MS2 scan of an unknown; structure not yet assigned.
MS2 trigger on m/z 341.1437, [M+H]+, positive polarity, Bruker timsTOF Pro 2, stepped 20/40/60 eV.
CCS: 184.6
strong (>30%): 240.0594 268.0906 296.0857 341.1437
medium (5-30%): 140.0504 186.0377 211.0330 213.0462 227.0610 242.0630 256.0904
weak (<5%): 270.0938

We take [M+H]+, so the intact neutral weighs 341.1437 - 1.0073 = 340.1364 Da.
10 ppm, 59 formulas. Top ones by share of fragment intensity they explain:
C18H20N4OS +1.9 ppm, 92%
C10H16N10O4 +2.4 ppm, 92%
C11H17FN10S +6.4 ppm, 92%
Candidates C18H20N4OS and C10H16N10O4 share identical fragment coverage; final call C18H20N4OS (+1.9 ppm, RDBE 11).
Product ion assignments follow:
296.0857 C16H14N3OS+, loss of dimethylamine or ethylamine (C2H7N)
268.0906 C15H14N3S+, loss of C3H7NO
256.0904 C14H14N3S+, loss of C4H7NO
240.0594 C13H10N3S+, loss of C5H11NO
211.0330 C12H7N2S+, loss of C6H14N2O
Fragment-to-structure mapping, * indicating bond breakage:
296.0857 *C(=O)CN(CC)c1ncnc2sc(-c3ccccc3)cc12
268.0906 *CN(CC)c1ncnc2sc(-c3ccccc3)cc12
256.0904 *N(CC)c1ncnc2sc(-c3ccccc3)cc12
211.0330 *c1ncnc2sc(-c3ccccc3)cc12
The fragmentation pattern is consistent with CCNC(=O)CN(CC)c1ncnc2sc(-c3ccccc3)cc12, formula C18H20N4OS.
